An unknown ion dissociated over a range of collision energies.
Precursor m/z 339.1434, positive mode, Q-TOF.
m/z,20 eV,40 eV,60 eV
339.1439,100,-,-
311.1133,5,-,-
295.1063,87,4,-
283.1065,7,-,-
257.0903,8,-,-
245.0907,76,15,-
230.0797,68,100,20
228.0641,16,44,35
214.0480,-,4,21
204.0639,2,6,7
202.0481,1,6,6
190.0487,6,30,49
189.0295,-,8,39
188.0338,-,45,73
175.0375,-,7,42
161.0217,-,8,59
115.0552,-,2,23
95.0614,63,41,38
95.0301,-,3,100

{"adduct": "[M+H]+", "fragments": "245.0907 C11H12F3N2O+; 230.0797 C11H11F3NO+; 228.0641 C11H9F3NO+; 214.0480 C10H7F3NO+; 190.0487 C8H7F3NO+; 175.0375 C8H6F3O+; 161.0217 C7H4F3O+", "formula": "C16H17F3N4O", "name": "N-[(pyrimidin-5-yl)methyl]-1-[3-(trifluoromethoxy)phenyl]pyrrolidin-3-amine", "smiles": "c1ncc(CNC2CCN(c3cccc(OC(F)(F)F)c3)C2)cn1"}
